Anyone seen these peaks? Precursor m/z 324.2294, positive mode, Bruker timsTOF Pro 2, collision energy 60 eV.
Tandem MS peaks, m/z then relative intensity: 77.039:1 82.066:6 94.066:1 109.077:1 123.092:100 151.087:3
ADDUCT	[M+H]+
FORMULA	C17H29N3O3
RDBE	5
GROUPS	amide, alcohol, pyrazole
SMILES	CCOC1CC(O)(CNC(=O)Cc2c(C)nn(C)c2C)C1(C)C
